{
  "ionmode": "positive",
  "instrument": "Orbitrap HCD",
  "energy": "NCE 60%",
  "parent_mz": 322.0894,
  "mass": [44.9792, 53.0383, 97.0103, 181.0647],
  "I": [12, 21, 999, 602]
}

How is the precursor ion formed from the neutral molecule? [M+H]+
What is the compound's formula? C19H15NO2S
Structural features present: amide; benzene ring; thiophene
Inferred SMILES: O=C(NCc1ccsc1)C1c2ccccc2Oc2ccccc21
